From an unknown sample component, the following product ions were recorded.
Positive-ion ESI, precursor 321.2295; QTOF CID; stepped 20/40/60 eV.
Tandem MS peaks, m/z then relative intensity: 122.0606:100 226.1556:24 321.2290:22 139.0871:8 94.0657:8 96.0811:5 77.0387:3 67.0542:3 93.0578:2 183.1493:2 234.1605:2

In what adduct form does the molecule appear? [M+H]+. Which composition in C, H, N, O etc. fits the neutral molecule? C17H28N4O2. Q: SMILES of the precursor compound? CCCNC(=O)CN1CCC(NC(=O)c2c(C)ccn2C)CC1.
